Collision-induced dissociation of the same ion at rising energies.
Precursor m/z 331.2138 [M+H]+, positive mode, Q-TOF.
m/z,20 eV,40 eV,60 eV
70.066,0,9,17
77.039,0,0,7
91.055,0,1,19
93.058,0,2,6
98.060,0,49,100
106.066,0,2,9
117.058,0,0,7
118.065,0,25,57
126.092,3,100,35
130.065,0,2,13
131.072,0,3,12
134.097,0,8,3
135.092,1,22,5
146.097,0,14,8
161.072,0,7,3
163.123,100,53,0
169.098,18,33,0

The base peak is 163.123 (C10H15N2+) when the collision energy is low and 98.060 (C5H8NO+) when it is high.
Q: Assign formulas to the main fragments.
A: 169.098 C8H13N2O2+, 163.123 C10H15N2+, 146.097 C10H12N+, 135.092 C8H11N2+, 131.072 C9H9N+, 130.065 C9H8N+, 126.092 C7H12NO+, 118.065 C8H8N+
Q: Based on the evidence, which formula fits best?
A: C18H26N4O2
Q: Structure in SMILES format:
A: O=C1CCCN1CCCNC(=O)N1CCC(Nc2ccccc2)C1
